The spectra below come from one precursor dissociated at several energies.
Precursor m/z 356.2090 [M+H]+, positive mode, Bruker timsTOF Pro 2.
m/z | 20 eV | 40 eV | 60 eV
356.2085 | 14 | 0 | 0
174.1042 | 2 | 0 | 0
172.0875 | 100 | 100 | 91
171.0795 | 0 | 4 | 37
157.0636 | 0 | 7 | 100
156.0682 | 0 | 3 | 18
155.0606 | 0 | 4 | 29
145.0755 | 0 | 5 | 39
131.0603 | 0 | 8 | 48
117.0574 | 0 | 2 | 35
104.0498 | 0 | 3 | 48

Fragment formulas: 172.0875 C10H10N3+, 156.0682 C10H8N2+, 155.0606 C10H7N2+, 145.0755 C9H9N2+, 131.0603 C8H7N2+, 104.0498 C7H6N+
Formula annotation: C19H25N5O2
2D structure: Cn1cc(CN2CCN(C(=O)C3CCCO3)CC2)c(-c2ccncc2)n1
